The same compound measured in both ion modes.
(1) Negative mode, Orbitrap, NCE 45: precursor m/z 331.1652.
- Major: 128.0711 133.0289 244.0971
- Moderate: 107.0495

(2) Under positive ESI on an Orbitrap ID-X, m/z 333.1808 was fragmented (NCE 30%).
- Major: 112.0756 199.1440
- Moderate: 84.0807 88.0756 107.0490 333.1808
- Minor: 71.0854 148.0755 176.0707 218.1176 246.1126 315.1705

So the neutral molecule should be 332.1725 from 331.1652 as [M-H]-; 332.1735 from 333.1808 as [M+H]+.
Elemental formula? C18H24N2O4
Interpreted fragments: from the [M+H]+ precursor, 199.1440 C10H19N2O2+, 112.0756 C6H10NO+, 107.0490 C7H7O+, 88.0756 C4H10NO+, 84.0807 C5H10N+
Predicted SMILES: O=C(Cc1cccc(O)c1)N1CCC(C(=O)N2CCOCC2)CC1
